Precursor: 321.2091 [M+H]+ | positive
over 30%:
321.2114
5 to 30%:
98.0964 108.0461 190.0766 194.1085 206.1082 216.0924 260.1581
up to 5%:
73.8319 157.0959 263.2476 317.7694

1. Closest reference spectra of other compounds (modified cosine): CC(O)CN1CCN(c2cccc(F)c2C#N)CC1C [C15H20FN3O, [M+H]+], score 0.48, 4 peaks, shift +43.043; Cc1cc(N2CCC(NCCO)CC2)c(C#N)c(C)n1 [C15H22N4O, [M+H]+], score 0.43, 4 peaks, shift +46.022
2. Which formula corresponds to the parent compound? C17H25FN4O
3. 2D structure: CC1CN(c2nc3ccc(F)cc3n2C)CCN1CC(C)(C)O
4. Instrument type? Bruker timsTOF Pro 2
5. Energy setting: 20/40/60 eV combined
6. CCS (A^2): 172.0
